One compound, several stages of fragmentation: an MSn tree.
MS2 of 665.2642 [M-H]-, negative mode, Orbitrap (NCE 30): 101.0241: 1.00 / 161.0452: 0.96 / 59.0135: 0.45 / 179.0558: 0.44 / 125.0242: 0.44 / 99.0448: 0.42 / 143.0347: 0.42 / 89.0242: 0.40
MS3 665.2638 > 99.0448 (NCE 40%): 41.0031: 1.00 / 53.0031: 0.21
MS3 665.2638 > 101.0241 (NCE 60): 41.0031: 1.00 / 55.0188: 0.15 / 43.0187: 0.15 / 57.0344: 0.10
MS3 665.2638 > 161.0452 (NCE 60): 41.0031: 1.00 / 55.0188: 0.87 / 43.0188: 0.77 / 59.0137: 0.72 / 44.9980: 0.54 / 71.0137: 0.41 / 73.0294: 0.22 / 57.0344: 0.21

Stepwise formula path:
C29H45O17- -(C24H38O15)-> C5H7O2-
C29H45O17- -(C25H40O14)-> C4H5O3-
C29H45O17- -(C23H36O12)-> C6H9O5-
formula	C29H46O17
class	Lipids and lipid-like molecules > Saccharolipids
smiles	CC(=CCCC(C)(C=C)OC1OC(COC(=O)CC(C)(O)CC(=O)O)C(OC2OC(CO)C(O)C(O)C2O)C(O)C1O)C(=O)OC
